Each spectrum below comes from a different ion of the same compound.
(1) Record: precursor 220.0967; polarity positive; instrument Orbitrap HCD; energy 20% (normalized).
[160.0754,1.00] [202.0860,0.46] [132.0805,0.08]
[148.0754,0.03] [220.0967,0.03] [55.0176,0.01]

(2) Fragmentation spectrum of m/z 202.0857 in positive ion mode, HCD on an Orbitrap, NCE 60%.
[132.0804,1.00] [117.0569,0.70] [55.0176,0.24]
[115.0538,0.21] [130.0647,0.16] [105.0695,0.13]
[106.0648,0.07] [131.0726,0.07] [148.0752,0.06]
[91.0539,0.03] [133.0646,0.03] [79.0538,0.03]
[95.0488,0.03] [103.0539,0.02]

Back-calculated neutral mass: 219.0894 from 220.0967 as [M+H]+, 219.0890 from 202.0857 as [M+H-H2O]+.
Give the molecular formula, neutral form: C12H13NO3
Top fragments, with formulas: from the [M+H]+ precursor, 202.0860 C12H12NO2+; 160.0754 C10H10NO+; 132.0805 C9H10N+
Which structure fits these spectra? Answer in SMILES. O=C(O)CCN1C(=O)CCc2ccccc21
What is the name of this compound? 3-(2-oxo-1,2,3,4-tetrahydroquinolin-1-yl)propanoic acid
